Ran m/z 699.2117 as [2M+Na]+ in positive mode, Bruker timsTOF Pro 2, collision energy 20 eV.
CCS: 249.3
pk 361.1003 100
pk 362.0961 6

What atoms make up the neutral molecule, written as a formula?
C14H13F3N6O
